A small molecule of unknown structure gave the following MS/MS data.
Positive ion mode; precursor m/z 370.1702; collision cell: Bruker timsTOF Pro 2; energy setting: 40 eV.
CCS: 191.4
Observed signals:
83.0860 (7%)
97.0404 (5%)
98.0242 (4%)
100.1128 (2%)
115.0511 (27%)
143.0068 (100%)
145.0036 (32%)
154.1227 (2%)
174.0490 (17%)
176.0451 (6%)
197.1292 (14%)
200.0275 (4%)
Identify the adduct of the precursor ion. [M+H]+
Anyone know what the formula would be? C18H25ClFN3O2
Structure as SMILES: CN(Cc1c(F)cccc1Cl)C(=O)NCCC(=O)NC1CCCCC1
